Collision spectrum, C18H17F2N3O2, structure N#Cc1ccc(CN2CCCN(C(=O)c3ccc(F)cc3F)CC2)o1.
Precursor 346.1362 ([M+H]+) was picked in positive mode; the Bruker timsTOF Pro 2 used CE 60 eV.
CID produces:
78.0343: 31 = C5H4N+, 79.0183: 3 = C5H3O+, 98.0842: 3 = C5H10N2+, 106.0291: 34 = C6H4NO+, 113.0201: 45 = C6H3F2+, 141.0159: 100 = C7H3F2O+
CCS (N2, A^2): 177.7
